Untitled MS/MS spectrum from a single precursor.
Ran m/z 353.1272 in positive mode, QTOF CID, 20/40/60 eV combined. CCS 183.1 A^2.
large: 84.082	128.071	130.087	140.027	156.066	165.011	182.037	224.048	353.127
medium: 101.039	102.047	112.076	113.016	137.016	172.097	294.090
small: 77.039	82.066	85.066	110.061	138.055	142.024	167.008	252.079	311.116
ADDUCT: [M+H]+
FORMULA: C17H21ClN2O4
RDBE: 8
GROUPS: carboxylic acid, amide, benzene ring, pyrrolidine, aryl chloride
NAME: 1-[3-(4-chlorophenyl)-3-acetamidopropanoyl]-3-methylpyrrolidine-3-carboxylic acid
SMILES: N(C(C)=O)C(CC(=O)N1CCC(C)(C(=O)O)C1)c1ccc(Cl)cc1
